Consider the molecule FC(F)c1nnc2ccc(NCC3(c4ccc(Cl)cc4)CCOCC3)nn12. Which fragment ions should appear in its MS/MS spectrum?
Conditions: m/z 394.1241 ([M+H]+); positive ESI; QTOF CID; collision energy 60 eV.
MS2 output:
171.048 100 C6H5F2N4+
151.042 57 C6H4FN4+
125.016 33
186.060 28
123.036 28
166.053 25
129.070 8
198.059 5 C7H6F2N5+
96.025 5
128.062 4
169.053 4
115.055 3
79.030 3
138.047 2
116.062 2
149.047 2
